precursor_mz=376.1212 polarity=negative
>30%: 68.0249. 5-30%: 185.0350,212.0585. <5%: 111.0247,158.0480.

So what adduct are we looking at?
[M-H]-
MONOISOTOPIC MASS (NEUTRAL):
377.1288
Chemical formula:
C20H16FN5O2
MS2 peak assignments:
185.0350 C10H5N2O2-, 68.0249 C2H2N3-
Proposed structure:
O=C(CCn1ccnn1)Nc1ccc(Oc2ccc(F)cc2)c2ccncc12
MS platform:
Orbitrap ID-X
Energy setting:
NCE 60
